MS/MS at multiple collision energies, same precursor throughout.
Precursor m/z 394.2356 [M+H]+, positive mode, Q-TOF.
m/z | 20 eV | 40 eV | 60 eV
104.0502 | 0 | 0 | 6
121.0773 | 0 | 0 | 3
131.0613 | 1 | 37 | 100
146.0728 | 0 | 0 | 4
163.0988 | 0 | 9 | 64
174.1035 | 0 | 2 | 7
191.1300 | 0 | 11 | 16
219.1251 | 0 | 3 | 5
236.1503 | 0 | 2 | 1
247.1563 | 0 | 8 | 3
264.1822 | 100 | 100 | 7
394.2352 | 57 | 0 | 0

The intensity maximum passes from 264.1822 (C13H22N5O+) at low energy to 131.0613 (C8H7N2+) at high energy.
Question: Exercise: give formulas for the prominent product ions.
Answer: 264.1822 C13H22N5O+, 191.1300 C10H15N4+, 163.0988 C8H11N4+, 131.0613 C8H7N2+
Question: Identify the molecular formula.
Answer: C21H27N7O
Question: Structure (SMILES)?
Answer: Cc1nc(C(=O)N(C)C)nc(N2CCC(NCc3ccc4[nH]cnc4c3)C2)c1C
